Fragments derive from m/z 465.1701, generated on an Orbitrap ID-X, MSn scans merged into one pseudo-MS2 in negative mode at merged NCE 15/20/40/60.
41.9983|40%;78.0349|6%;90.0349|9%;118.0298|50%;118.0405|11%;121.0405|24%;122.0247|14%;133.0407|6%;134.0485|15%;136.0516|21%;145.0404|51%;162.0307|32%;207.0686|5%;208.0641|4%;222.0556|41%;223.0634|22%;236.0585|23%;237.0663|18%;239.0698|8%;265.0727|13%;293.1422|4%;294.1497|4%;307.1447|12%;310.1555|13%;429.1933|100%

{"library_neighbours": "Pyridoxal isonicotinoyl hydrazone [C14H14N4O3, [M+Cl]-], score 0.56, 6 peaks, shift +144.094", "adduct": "[M+Cl]-", "candidate_formulas": "C25H26N4O3 (+0.5 ppm), C21H31FO8 (+0.9 ppm), C20H35ClF3O2P (-1.9 ppm), C16H35ClN4O5S (-2.3 ppm); 70 CHNOPSFCl formulas within 5 ppm", "formula": "C25H26N4O3", "diagnostic_ions": "41.9983 = cyanate", "groups": "amide; lactam; aniline nitrogen; benzene ring; pyridine", "smiles": "c1cnccc1C(=O)NN1C(=O)c2ccccc2NC1c1ccc(OCCCCC)cc1"}
